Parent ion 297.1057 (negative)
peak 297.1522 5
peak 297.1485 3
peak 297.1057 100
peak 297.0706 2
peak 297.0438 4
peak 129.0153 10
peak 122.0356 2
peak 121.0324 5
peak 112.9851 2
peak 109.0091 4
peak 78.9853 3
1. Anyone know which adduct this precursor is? [M-H]-
2. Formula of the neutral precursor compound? C14H16F2N2O3
3. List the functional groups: amide; lactam; phenol; benzene ring; aryl fluoride
4. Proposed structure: CC(CN1CCCC1=O)NC(=O)c1c(F)ccc(O)c1F
5. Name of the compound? 2,6-difluoro-3-hydroxy-N-[1-(2-oxopyrrolidin-1-yl)propan-2-yl]benzamide
6. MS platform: Orbitrap ID-X
7. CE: NCE 20%
